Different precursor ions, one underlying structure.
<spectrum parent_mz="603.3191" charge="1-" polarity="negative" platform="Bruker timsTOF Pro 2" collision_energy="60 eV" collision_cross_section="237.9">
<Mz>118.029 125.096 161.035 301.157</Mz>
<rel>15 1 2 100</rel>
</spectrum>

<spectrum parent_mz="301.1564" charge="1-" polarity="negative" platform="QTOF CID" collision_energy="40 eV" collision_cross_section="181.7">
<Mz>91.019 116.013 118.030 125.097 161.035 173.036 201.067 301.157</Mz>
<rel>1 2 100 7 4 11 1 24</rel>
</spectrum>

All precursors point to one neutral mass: 302.1632 from 603.3191 as [2M-H]-; 302.1637 from 301.1564 as [M-H]-.
{"formula": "C17H22N2O3", "fragments": "from the [M-H]- precursor, 173.036 C9H5N2O2-; 161.035 C8H5N2O2-; 125.097 C8H13O-; 118.030 C7H4NO-", "smiles": "N#Cc1cc(O)cc(C(=O)NCC(CO)C2CCCCC2)c1"}
